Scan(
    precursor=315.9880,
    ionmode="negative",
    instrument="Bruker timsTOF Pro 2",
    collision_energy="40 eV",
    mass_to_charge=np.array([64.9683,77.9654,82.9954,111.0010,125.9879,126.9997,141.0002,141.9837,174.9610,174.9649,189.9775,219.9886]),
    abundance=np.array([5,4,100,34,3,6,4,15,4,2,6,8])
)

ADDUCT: [M-H]-
FORMULA: C12H12ClNO3S2
SMILES: COc1ccc(Cl)cc1S(=O)(=O)NCc1cccs1
